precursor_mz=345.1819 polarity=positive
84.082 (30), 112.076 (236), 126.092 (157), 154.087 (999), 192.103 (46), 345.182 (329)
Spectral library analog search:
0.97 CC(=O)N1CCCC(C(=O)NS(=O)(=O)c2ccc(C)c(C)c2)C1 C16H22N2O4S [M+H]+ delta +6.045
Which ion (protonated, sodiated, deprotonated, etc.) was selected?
[M+H]+
MONOISOTOPIC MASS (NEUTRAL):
344.1736
Candidate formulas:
C12H21F5N6 (-0.5 ppm), C19H24N2O4 (+3.0 ppm), C17H21FN6O (-4.3 ppm); 52 CHNOPSFCl formulas within 10 ppm
What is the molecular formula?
C19H24N2O4
Product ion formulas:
192.103 C11H14NO2+; 154.087 C8H12NO2+; 126.092 C7H12NO+; 112.076 C6H10NO+; 84.082 C5H10N+
Putative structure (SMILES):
N1(C(=O)C2CCCN(C(C)=O)C2)CCC(C(=O)OC)c2ccccc21
MS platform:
Bruker timsTOF Pro 2
Energy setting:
20 eV
CCS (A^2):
176.3
